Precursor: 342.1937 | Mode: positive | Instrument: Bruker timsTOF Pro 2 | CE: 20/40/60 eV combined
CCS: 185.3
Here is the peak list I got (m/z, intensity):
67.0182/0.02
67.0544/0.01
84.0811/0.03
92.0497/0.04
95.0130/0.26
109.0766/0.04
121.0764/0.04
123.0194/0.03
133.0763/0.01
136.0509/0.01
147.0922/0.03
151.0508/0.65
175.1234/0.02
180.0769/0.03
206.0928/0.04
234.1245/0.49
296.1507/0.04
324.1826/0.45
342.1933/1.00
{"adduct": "[M+H]+", "neutral_losses": "H2O (water) to 324.1826", "formula": "C18H23N5O2", "smiles": "CCn1nc(C(=O)N2CCCC2CNc2cccc(C)n2)ccc1=O"}
